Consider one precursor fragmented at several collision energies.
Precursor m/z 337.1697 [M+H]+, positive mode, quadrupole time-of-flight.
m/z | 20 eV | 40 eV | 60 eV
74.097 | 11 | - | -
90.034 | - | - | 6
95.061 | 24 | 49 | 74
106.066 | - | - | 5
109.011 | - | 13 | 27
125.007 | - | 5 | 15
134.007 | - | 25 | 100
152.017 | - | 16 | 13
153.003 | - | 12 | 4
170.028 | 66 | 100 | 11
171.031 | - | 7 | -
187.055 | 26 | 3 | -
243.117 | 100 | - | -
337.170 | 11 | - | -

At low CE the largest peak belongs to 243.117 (C11H19N2O2S+); by high CE, 134.007 (C7H4NS+) is largest.
1. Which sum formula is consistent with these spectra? C16H24N4O2S
2. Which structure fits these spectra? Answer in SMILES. Cc1n[nH]cc1CNCc1ccccc1S(=O)(=O)NC(C)(C)C
